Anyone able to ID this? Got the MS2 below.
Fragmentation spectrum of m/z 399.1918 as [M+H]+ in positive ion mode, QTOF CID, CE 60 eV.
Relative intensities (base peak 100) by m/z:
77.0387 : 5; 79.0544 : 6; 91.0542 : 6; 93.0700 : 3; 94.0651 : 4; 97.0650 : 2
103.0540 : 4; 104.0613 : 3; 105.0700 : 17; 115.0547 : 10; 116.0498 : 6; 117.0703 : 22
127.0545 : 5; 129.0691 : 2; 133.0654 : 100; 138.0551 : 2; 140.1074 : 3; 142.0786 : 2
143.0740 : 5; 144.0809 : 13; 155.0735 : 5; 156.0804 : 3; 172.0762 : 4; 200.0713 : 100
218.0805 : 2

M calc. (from [M+H]+): 399.1918 - 1.0073 = 398.1845 Da
Mass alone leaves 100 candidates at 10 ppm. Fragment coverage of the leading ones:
C15H26N8O3S -0.8 ppm, 98%
C22H26N2O5 +0.9 ppm, 98%
C16H27N6O4P +3.5 ppm, 98%
Parsimony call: C22H26N2O5 (+0.9 ppm, RDBE 11) beats C15H26N8O3S, which covers the fragments equally but needs more heteroatom kinds.
Explained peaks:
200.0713 C12H10NO2+, loss of C10H17NO3
144.0809 C10H10N+, loss of C12H17NO5
133.0654 C9H9O+, loss of C13H18N2O4
117.0703 C9H9+, loss of C13H18N2O5
116.0498 C8H6N+, loss of C14H21NO5
115.0547 C9H7+, loss of C13H20N2O5
105.0700 C8H9+, loss of C14H18N2O5
91.0542 C7H7+, loss of C15H20N2O5; benzyl/tropylium
79.0544 C6H7+, loss of C16H20N2O5
Explained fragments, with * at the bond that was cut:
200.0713 *C(=O)c1cc(-c2ccc(CC)cc2)on1
105.0700 *c1ccc(CC)cc1
91.0542 *Cc1ccc(*)cc1
79.0544 *c1ccc(*)cc1
Match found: C22H26N2O5 / CCc1ccc(-c2cc(C(=O)N3CC4(CCOCC4)CC3CC(=O)O)no2)cc1
